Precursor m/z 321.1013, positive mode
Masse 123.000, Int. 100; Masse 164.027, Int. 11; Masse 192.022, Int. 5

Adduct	[M+H]+
Neutral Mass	320.0928
Formula	C16H17ClN2O3
Precursor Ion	C16H18ClN2O3+
Fragments	192.022 C10H7ClNO+, 164.027 C9H7ClN+
Smiles	C1N(C(=O)c2c(Cl)c3ccccc3n2C)CCC1(C)C(=O)O
Instrument	Bruker timsTOF Pro 2
Collision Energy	60 eV
